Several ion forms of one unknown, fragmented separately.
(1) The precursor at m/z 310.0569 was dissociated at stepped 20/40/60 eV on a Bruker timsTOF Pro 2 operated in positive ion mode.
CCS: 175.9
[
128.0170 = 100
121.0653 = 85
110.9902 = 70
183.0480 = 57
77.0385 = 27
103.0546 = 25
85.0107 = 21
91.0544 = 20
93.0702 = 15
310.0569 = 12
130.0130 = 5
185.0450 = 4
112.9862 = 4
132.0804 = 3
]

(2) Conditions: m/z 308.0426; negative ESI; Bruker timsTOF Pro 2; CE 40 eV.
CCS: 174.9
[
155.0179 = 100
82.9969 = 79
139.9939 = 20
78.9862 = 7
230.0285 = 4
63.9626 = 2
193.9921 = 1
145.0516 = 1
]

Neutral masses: 309.0496 from 310.0569 as [M+H]+; 309.0499 from 308.0426 as [M-H]-.
Question: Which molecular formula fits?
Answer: C14H15NO3S2
Question: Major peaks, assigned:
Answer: from the [M-H]- precursor, 155.0179 C7H7O2S-, 139.9939 C6H4O2S-, 82.9969 C4H3S-, 78.9862 CH3O2S-
Question: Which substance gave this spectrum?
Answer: N-[1-(4-methanesulfonylphenyl)ethyl]thiophene-2-carboxamide
Question: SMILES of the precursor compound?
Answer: c1cc(S(C)(=O)=O)ccc1C(C)NC(=O)c1cccs1
